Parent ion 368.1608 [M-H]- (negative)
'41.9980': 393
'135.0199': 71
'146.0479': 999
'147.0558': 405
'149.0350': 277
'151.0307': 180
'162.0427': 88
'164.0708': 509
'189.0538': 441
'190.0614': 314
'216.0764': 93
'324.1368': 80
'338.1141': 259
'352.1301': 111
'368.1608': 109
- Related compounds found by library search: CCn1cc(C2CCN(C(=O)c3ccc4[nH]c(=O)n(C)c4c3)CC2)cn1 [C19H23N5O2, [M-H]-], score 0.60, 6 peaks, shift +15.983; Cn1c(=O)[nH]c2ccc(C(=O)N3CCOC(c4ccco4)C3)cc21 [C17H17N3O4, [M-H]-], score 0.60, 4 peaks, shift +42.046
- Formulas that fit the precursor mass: C8H23F4N9OS (-0.4 ppm), C14H24N7O3P (+0.7 ppm), C15H23F4N3O3 (+1.4 ppm), C20H23N3O4 (-2.1 ppm), C19H26F2NO2P (+3.1 ppm); 32 CHNOPSFCl formulas within 5 ppm
- Empirical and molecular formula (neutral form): C20H23N3O4
- Write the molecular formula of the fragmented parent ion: C20H22N3O4-
- What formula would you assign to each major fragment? 352.1301 C19H18N3O4-, 338.1141 C18H16N3O4-, 216.0764 C11H10N3O2-, 190.0614 C9H8N3O2-, 189.0538 C9H7N3O2-, 147.0558 C8H7N2O-, 146.0479 C8H6N2O-, 41.9980 CNO-
- Assigned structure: COc1cc(C)c(C(C)NC(=O)c2ccc3[nH]c(=O)n(C)c3c2)cc1OC
- Which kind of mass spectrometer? Orbitrap ID-X
- CE: NCE 45%
